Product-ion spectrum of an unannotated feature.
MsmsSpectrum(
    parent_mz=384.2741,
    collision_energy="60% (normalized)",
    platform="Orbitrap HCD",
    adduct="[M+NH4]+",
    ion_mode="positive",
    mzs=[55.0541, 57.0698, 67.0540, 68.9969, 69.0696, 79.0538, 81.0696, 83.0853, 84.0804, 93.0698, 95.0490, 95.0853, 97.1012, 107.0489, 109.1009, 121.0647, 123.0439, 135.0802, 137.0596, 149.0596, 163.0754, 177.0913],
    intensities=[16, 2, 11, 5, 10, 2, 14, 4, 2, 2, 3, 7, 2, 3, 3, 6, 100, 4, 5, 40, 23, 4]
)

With [M+NH4]+ as the ion type, we get M = 384.2741 - 18.0338 = 366.2403.
We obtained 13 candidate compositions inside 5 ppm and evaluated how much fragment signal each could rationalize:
C21H34O5 -1.0 ppm, 75%
C22H35FOS +2.8 ppm, 34%
C22H30N4O -4.6 ppm, 34%
Fragment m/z 123.0439 (C7H7O2+) is derivable from C21H34O5 only; C22H30N4O lacks the atoms for it.
Fragment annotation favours C21H34O5, with a -1.0 ppm error and RDBE of 5.
Subformula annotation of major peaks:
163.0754 C10H11O2+, loss of C11H27NO3
149.0596 C9H9O2+, loss of C12H29NO3
123.0439 C7H7O2+, loss of C14H31NO3
81.0696 C6H9+, loss of C15H29NO5
55.0541 C4H7+, loss of C17H31NO5
Name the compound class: Fatty alcohols
Record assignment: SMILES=CC(=O)OC(CCCCCCCCCC(C)O)Cc1cc(O)cc(O)c1; formula=C21H34O5
